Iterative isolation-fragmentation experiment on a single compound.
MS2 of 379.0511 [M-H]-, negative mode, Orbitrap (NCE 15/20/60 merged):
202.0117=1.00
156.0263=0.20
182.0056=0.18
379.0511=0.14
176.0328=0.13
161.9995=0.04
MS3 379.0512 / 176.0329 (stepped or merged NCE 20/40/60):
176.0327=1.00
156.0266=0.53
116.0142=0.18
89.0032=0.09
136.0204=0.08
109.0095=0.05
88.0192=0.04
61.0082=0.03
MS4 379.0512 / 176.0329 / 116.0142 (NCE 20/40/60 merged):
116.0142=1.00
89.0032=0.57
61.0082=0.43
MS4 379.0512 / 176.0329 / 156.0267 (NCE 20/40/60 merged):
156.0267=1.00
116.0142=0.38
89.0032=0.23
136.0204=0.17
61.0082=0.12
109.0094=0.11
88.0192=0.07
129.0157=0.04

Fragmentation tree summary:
C15H9F6N2O3-, minus C8H4F3NO2 gives C7H5F3NO-, minus F3H3 gives C7H2NO-
C15H9F6N2O3-, minus C8H4F3NO2 gives C7H5F3NO-, minus FH gives C7H4F2NO-
{"formula": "C15H10F6N2O3", "smiles": "O=C(Nc1cc(C(F)(F)F)ccc1O)Nc1cc(C(F)(F)F)ccc1O"}
